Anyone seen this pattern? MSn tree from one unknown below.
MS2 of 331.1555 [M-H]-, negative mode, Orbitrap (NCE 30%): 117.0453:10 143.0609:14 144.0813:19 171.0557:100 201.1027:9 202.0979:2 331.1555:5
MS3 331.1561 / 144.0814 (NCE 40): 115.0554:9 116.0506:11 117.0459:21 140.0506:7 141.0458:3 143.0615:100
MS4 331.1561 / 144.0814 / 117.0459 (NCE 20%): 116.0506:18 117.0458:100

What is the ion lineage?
C20H19N4O-, minus C10H9N3O gives C10H10N-
Provide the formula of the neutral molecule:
C20H20N4O
What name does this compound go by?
N-[1-(3-cyanophenyl)ethyl]-3-(1H-indazol-3-yl)-N-methylpropanamide
Predicted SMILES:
CC(c1cccc(C#N)c1)N(C)C(=O)CCc1[nH]nc2ccccc12
